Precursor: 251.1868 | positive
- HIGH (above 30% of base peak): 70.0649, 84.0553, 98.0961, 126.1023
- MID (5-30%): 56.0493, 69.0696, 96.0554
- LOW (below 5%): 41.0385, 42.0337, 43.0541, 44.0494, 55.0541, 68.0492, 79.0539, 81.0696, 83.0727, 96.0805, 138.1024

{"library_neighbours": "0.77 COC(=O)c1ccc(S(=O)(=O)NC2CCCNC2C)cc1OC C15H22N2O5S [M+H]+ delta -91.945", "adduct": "[M+H]+", "formula": "C13H22N4O", "fragments": "126.1023 C6H12N3+; 98.0961 C6H12N+; 84.0553 C3H6N3+; 70.0649 C4H8N+; 69.0696 C5H9+", "rdbe": "5", "smiles": "CC(C)c1cc(NC(=O)C2(C)CCCNC2)n[nH]1", "name": "3-methyl-N-[3-(propan-2-yl)-1H-pyrazol-5-yl]piperidine-3-carboxamide", "instrument": "Orbitrap ID-X", "collision_energy": "NCE 60"}
